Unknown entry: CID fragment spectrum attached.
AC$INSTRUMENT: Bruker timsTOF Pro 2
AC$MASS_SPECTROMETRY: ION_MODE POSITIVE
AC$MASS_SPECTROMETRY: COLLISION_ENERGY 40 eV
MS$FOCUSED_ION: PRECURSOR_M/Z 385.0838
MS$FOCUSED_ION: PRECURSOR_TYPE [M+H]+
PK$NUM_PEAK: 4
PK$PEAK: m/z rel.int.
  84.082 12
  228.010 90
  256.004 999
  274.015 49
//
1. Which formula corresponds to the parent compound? C17H15F3N2O3S
2. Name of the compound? (3S)-1-{2-[3-(trifluoromethyl)phenyl]-1,3-thiazole-4-carbonyl}piperidine-3-carboxylic acid
3. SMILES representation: O=C(O)C1CCCN(C(=O)c2csc(-c3cccc(C(F)(F)F)c3)n2)C1
